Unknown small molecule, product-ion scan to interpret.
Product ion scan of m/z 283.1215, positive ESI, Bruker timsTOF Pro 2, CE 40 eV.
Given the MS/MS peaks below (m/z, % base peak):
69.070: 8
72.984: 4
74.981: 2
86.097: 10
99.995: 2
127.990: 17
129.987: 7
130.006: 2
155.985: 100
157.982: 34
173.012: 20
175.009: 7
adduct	[M+H]+
neutral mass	282.1135
fragments	173.012 C6H6ClN2O2+, 155.985 C6H3ClNO2+, 127.990 C5H3ClNO+, 86.097 C5H12N+, 69.070 C5H9+
formula	C14H19ClN2O2
groups	amide; pyridine; aryl chloride
smiles	CC(C)Oc1ncc(C(=O)NC(C)C2CC2)cc1Cl
